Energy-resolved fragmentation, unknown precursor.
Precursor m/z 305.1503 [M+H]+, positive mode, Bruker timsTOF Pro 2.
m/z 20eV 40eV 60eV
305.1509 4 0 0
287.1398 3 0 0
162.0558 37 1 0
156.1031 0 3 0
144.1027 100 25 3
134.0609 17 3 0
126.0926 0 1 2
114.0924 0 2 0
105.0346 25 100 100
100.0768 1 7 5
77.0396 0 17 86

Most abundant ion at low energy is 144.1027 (C7H14NO2+); at high energy it is 105.0346 (C7H5O+).
formula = C16H20N2O4
smiles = O=C(NCC(=O)N1CCOC2COCCC21)c1ccccc1
